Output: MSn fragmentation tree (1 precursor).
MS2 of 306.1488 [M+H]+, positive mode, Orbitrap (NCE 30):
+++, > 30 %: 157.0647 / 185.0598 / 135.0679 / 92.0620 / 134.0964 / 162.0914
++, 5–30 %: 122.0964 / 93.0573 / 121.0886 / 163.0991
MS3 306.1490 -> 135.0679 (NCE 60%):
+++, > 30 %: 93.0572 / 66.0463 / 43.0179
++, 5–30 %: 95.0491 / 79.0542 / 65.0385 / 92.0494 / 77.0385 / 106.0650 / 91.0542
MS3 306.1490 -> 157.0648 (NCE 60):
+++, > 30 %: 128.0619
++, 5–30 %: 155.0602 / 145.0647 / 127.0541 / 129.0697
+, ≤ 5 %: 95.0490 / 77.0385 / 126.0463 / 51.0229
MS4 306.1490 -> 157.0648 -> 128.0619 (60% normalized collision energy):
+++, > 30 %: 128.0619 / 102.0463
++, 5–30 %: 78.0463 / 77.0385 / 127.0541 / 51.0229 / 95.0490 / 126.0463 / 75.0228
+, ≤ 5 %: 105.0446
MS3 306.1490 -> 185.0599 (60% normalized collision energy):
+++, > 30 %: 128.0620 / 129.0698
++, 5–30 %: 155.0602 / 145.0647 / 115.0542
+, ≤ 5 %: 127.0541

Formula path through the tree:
C20H20NO2+ -(C12H11O)-> C8H9NO+
C20H20NO2+ -(C9H11NO)-> C11H9O+ -(CHO)-> C10H8+
C20H20NO2+ -(C8H11N)-> C12H9O2+
Formula	C20H19NO2
Smiles	CCN(C(=O)COc1cccc2ccccc12)c1ccccc1
